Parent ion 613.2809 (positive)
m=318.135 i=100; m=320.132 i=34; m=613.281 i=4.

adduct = [2M+Na]+
neutral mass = 295.1451
formula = C15H22ClN3O
instrument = Bruker timsTOF Pro 2
collision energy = 20/40/60 eV combined
ccs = 265.1
